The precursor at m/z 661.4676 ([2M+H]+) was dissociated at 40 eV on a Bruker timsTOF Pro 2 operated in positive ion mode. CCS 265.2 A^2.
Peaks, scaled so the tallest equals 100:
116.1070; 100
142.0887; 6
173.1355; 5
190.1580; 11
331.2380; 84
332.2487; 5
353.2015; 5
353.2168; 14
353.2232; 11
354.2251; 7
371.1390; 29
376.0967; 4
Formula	C20H30N2O2
Fragments	173.1355 C13H17+; 142.0887 C7H12NO2+; 116.1070 C6H14NO+
Smiles	CC(NC(=O)NCCC1CCOC1)C1(c2ccccc2)CCCC1
